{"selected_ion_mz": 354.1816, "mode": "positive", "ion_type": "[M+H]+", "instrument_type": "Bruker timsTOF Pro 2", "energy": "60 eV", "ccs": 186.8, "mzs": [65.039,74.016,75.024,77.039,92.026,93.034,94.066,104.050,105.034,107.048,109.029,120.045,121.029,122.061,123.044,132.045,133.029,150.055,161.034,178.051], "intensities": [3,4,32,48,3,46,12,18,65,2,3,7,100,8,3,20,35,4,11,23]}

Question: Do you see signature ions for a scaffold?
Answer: 105.034 = benzoyl, 77.039 = phenyl
Question: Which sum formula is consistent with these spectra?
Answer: C20H23N3O3
Question: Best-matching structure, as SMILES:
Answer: Cc1cccc(N2CCN(C(=O)c3cccc(OCC(N)=O)c3)CC2)c1
